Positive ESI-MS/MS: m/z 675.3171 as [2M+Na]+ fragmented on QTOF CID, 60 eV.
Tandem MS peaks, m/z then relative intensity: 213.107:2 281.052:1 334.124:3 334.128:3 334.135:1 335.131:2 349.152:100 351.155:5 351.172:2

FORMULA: C19H22N2O3
PRECURSOR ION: C38H44N4NaO6+
RDBE: 10
